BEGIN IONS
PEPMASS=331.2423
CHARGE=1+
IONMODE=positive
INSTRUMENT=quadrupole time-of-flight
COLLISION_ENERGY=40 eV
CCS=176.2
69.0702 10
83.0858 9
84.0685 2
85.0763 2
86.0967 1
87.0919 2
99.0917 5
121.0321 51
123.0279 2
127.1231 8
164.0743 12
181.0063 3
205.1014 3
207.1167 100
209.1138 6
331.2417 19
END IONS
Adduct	[M+H]+
Neutral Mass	330.2341
Precursor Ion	C17H35N2O2S+
Formula	C17H34N2O2S
Rdbe	2
Smiles	C1CN(C2CCC(C(C)C)CC2)CCN1CCCS(C)(=O)=O
